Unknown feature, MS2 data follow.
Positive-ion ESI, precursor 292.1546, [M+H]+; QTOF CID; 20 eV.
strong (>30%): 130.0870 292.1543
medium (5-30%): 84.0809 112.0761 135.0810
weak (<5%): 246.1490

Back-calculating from [M+H]+, 292.1546 - 1.0073 yields a neutral mass of 291.1473 Da.
10 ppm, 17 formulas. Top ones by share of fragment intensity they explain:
C16H21NO4 +0.9 ppm, 100%
C9H21N7O2S -1.4 ppm, 100%
C10H22N5O3P +4.5 ppm, 100%
Tie-break: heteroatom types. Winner C16H21NO4 (+0.9 ppm, RDBE 7); runner-up C9H21N7O2S needs more element kinds.
Interpreting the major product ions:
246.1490 C15H20NO2+, loss of formic acid (or H2O + CO) (CH2O2)
135.0810 C9H11O+, loss of C7H11NO3
130.0870 C6H12NO2+, loss of C10H10O2
112.0761 C6H10NO+, loss of C10H12O3
84.0809 C5H10N+, loss of C11H12O4
Q: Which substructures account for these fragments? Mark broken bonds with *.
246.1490 *C1(C)CCN(C(=O)Cc2ccc(C)c(OC)c2)C1
135.0810 *Cc1ccc(C)c(OC)c1
130.0870 *N1CCC(C)(C(=O)O)C1
84.0809 *N1CCC(*)(C)C1
It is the C16H21NO4 compound drawn as COc1cc(CC(=O)N2CCC(C)(C(=O)O)C2)ccc1C.
